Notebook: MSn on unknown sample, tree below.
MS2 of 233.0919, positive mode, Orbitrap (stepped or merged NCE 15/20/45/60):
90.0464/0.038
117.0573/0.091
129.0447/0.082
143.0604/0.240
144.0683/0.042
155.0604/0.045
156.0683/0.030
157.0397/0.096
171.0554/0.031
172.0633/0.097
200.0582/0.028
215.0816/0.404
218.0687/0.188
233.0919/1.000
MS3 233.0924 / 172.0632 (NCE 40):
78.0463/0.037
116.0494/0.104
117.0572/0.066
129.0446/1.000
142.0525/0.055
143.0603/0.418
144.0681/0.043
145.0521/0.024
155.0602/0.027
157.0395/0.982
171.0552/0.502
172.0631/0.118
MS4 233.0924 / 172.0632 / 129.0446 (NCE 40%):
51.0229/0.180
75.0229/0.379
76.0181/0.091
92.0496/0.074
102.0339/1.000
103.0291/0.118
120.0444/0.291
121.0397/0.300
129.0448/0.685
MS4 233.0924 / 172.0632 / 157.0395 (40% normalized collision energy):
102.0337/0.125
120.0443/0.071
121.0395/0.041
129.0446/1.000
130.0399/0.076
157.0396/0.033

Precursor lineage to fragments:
C12H13N2O3+, minus C2H5O2 gives C10H8N2O+, minus C2H3O gives C8H5N2+
C12H13N2O3+, minus C2H5O2 gives C10H8N2O+, minus CH3 gives C9H5N2O+
1. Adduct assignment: [M+H]+
2. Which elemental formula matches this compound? C12H12N2O3
3. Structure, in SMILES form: COc1ccc(C)cc1-n1ccc(C(=O)O)n1
